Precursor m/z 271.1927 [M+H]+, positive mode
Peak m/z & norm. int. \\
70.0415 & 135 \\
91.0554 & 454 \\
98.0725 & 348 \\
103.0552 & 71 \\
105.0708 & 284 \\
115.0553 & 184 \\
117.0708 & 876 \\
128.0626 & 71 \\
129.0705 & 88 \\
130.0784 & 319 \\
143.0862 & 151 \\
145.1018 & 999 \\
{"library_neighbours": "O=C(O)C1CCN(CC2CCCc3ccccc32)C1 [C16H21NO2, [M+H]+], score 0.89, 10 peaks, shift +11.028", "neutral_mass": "270.1844", "candidate_formulas": "C16H22N4 (+3.6 ppm), C15H26O4 (+8.6 ppm), C13H26N4S (-8.9 ppm); 6 CHNOPSFCl formulas within 10 ppm", "formula": "C16H22N4", "smiles": "c1cccc(C2(C)CC(NCc3ncnn3CC)C2)c1", "name": "N-[(1-ethyl-1H-1,2,4-triazol-5-yl)methyl]-3-methyl-3-phenylcyclobutan-1-amine", "instrument": "Bruker timsTOF Pro 2", "collision_energy": "40 eV"}
